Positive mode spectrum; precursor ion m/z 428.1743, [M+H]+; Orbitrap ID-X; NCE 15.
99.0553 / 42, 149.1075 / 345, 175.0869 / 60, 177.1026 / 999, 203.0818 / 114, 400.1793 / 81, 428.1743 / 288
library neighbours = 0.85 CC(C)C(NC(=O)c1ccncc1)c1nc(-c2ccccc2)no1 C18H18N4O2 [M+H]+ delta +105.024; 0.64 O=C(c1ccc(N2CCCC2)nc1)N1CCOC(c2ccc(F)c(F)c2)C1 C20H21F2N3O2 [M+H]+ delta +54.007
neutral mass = 427.1663
formula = C23H26ClN3O3
precursor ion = C23H27ClN3O3+
smiles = O=C1NCCN(C(=O)NCC2(c3cccc(Cl)c3)CCOCC2)C1c1ccccc1
